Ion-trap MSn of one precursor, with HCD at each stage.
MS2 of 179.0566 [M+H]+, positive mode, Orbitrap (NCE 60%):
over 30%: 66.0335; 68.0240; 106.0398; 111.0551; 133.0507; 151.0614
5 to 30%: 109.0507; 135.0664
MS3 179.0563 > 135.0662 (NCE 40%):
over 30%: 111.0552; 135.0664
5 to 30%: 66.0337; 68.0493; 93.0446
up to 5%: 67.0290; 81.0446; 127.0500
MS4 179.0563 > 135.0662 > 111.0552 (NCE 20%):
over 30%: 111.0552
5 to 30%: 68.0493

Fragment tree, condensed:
C7H7N4O2+ -(CO2)-> C6H7N4+
What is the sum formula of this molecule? C7H6N4O2
Proposed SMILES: Cc1nc2ncnn2cc1C(=O)O
